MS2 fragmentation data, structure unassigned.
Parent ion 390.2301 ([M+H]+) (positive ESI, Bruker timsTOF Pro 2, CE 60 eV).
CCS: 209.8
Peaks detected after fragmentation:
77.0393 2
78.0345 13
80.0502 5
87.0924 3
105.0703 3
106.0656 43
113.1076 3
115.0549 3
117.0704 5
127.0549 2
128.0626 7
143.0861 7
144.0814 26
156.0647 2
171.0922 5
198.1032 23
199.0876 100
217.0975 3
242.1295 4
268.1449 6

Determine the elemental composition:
C23H27N5O
Functional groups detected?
amide; tertiary amine; benzene ring; pyridine; piperazine; pyrazole
Top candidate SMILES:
Cc1ccc(-c2cc(C(=O)N3CCN(C(C)c4ccccn4)CC3)[nH]n2)cc1C
What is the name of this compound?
1-[3-(3,4-dimethylphenyl)-1H-pyrazole-5-carbonyl]-4-[1-(pyridin-2-yl)ethyl]piperazine
